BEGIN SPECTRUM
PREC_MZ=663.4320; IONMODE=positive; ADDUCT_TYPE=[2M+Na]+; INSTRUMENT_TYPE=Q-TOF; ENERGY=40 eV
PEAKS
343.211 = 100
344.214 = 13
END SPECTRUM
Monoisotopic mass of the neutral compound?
320.2212
State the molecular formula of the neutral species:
C17H28N4O2
Determine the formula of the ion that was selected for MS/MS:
C34H56N8NaO4+
